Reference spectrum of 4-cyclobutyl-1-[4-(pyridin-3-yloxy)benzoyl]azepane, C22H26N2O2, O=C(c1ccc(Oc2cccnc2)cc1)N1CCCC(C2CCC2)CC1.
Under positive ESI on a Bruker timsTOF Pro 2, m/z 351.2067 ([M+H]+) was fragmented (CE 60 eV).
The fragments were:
78.0339 5 C5H4N+
115.0545 47
121.0289 7 C7H5O2+
141.0578 43 C10H7N+
142.0655 52 C10H8N+
169.0524 5 C11H7NO+
170.0605 22 C11H8NO+
198.0558 100 C12H8NO2+
CCS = 194.8
